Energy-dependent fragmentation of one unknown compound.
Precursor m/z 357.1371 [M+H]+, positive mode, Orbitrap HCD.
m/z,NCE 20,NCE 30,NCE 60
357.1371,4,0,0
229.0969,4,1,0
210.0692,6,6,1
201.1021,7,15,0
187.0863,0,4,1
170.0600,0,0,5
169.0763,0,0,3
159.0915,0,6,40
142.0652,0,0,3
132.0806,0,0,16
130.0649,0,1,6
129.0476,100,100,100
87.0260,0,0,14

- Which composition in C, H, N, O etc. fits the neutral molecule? C18H20N4O2S
- Please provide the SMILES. CC(=O)NC(Cc1c[nH]c2ccccc12)C(=O)Nc1nc(C)c(C)s1
